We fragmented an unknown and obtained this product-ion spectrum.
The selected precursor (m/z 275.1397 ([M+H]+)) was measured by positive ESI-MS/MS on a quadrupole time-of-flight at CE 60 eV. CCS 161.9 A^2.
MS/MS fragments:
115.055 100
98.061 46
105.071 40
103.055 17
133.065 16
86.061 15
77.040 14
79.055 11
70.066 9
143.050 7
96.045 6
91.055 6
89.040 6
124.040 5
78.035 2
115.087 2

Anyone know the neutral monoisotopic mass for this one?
274.1317
Assign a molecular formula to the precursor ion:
C15H19N2O3+
Fragment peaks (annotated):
133.065 C9H9O+; 115.055 C9H7+; 105.071 C8H9+; 103.055 C8H7+; 98.061 C5H8NO+; 86.061 C4H8NO+; 79.055 C6H7+; 77.040 C6H5+
What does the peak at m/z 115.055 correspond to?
C9H7+
Neutral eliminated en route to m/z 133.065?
C6H10N2O2
Diagnostic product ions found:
91.055 = benzyl/tropylium; 77.040 = phenyl; 70.066 = pyrrolinium (proline/pyrrolidine immonium)
What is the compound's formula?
C15H18N2O3
Degrees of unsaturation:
8
Q: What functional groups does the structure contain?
amide; alcohol; benzene ring; pyrrolidine
Structure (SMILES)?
NC(=O)C1CCN(C(=O)C2(O)Cc3ccccc3C2)C1
Proposed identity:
1-(2-hydroxy-2,3-dihydro-1H-indene-2-carbonyl)pyrrolidine-3-carboxamide
